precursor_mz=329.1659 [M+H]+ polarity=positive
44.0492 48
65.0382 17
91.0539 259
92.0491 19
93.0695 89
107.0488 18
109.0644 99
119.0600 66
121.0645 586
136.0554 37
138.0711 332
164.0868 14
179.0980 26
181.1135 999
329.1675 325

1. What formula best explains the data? C19H21FN2O2
2. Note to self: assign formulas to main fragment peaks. 181.1135 C10H14FN2+; 138.0711 C8H9FN+; 136.0554 C8H7FN+; 121.0645 C8H9O+; 109.0644 C7H9O+; 93.0695 C7H9+; 91.0539 C7H7+; 44.0492 C2H6N+
3. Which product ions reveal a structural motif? 91.0539 = benzyl/tropylium
4. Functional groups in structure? amide; methoxy; aniline nitrogen; benzene ring; piperazine; aryl fluoride
5. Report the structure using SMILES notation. C1CN(c2ccc(F)cc2)CCN1C(=O)Cc1ccccc1OC
6. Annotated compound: 1-(4-fluorophenyl)-4-[(2-methoxyphenyl)acetyl]piperazine
7. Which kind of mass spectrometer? Orbitrap ID-X
8. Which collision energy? NCE 15/20/30/60 merged
